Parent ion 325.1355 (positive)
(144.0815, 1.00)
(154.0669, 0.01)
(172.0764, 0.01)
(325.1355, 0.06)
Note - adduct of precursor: [M+H]+. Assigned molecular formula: C19H17FN2O2. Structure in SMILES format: Cc1cccc2[nH]cc(CC(=O)N3CCOc4ccc(F)cc43)c12. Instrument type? Bruker timsTOF Pro 2. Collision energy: 20 eV. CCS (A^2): 173.3.
